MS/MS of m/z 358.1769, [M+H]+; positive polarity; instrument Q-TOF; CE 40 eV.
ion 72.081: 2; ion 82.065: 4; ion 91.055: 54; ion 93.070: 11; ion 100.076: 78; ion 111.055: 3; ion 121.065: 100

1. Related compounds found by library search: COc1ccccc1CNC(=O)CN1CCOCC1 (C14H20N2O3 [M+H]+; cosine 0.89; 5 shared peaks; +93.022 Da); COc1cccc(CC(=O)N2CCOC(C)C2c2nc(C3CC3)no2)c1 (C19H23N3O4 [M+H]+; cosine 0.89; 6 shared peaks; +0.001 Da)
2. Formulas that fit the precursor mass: C19H23N3O4 (+2.1 ppm), C16H27ClF3NO2 (+3.9 ppm), C11H27N5O6S (+4.0 ppm); 53 CHNOPSFCl formulas within 10 ppm
3. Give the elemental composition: C19H23N3O4
4. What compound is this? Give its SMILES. C(=O)(Cc1ccccc1OC)N1CCOC(C)C1c1nc(C2CC2)no1
